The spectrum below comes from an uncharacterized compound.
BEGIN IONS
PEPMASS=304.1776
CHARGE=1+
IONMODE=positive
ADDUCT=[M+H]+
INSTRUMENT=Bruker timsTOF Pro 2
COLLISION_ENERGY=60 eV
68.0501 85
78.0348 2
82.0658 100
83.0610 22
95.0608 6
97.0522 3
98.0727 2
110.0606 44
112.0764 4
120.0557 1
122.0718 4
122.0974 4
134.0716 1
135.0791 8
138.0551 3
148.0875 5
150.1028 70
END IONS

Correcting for [M+H]+, the parent compound comes out at 304.1776 - 1.0073 = 303.1703 Da.
Within 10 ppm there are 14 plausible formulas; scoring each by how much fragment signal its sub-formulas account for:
C12H22FN5O3 -1.1 ppm, 99%
C15H21N5O2 +2.6 ppm, 100%
C13H26N3O3P -2.8 ppm, 98%
C10H19F2N9 -9.3 ppm, 98%
best_formula=C15H21N5O2 ppm_error=+2.6 rdbe=8
Sub-formulas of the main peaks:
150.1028 C8H12N3+, loss of C7H10N2O2
148.0875 C8H10N3+, loss of C7H12N2O2
122.0718 C6H8N3+, loss of C9H14N2O2
112.0764 C6H10NO+, loss of C9H12N4O
110.0606 C6H8NO+, loss of C9H14N4O
95.0608 C5H7N2+, loss of C10H15N3O2
83.0610 C4H7N2+, loss of C11H15N3O2
82.0658 C5H8N+, loss of C10H14N4O2
68.0501 C4H6N+, loss of C11H16N4O2
We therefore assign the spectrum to CCc1nc2n(n1)CCCC2NC(=O)c1oc(CC)nc1C, a compound of formula C15H21N5O2.
